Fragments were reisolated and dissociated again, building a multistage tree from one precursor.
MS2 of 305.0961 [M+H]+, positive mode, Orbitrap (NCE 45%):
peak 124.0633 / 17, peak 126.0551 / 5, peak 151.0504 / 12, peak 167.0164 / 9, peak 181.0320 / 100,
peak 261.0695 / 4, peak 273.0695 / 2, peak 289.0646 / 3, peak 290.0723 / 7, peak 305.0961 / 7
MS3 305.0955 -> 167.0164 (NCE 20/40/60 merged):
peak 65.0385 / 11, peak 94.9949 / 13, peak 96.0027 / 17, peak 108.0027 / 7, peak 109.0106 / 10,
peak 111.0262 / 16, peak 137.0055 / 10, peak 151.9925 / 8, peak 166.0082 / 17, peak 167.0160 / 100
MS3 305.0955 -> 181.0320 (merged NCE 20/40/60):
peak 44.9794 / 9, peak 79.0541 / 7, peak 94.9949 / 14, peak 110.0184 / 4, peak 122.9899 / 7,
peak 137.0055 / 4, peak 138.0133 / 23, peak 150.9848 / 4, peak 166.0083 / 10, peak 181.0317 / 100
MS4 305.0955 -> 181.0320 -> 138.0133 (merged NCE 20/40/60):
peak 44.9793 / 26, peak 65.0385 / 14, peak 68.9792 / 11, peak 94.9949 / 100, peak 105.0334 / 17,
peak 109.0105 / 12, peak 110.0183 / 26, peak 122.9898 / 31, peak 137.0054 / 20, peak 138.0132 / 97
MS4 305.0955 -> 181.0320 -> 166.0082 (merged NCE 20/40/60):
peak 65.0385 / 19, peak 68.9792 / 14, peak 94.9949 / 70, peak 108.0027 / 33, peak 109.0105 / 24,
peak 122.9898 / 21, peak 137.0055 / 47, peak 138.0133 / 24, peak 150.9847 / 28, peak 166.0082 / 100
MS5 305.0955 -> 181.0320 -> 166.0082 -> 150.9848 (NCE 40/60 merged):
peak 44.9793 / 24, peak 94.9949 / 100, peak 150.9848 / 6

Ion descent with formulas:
C15H17N2O3S+ -(C7H10N2O)-> C8H7O2S+
C15H17N2O3S+ -(C6H8N2O)-> C9H9O2S+ -(C2H3O)-> C7H6OS+
C15H17N2O3S+ -(C6H8N2O)-> C9H9O2S+ -(CH3)-> C8H6O2S+ -(CH3)-> C7H3O2S+
Formula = C15H16N2O3S
Smiles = COc1ccc(NC(=O)c2ccc(SC)cc2OC)cn1
